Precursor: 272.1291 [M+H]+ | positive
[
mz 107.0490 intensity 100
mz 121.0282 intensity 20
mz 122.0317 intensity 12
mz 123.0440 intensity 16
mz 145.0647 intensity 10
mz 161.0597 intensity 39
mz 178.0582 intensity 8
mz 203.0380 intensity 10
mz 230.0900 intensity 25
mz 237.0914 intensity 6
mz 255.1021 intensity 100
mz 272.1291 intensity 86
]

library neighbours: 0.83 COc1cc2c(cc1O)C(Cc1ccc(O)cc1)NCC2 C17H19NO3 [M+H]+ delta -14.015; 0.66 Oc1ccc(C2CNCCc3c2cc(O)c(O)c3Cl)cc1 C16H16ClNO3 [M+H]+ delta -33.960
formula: C16H17NO3
neutral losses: H3N (ammonia) to 255.1021
smiles: Oc1ccc(CC2NCCc3cc(O)c(O)cc32)cc1
name: Norcoclaurine
reported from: Gnetum parvifolium, Nelumbo nucifera, Gnetum montanum, Aconitum triphyllum and 3 more
instrument: Orbitrap ID-X
collision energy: 20% (normalized)
